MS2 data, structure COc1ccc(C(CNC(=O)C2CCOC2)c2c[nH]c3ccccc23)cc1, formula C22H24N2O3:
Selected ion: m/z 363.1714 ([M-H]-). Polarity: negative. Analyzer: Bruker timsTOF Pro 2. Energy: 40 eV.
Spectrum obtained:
s [>30%]: 220.0768 [C15H10NO-] 221.0843 [C15H11NO-]
m [5-30%]: 84.0459 [C4H6NO-] 114.0562 [C5H8NO2-]
w [<5%]: 236.1075 [C16H14NO-]
CCS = 194.7
